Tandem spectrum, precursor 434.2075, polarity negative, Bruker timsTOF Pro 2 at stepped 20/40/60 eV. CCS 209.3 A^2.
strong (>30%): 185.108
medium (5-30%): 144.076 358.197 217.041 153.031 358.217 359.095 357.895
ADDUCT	[M+HCOO]-
FORMULA	C24H27N3O2
SMILES	Cc1cc(C)n(-c2ccc(CC(=O)N3CCC(CO)(c4ccccc4)C3)cc2)n1
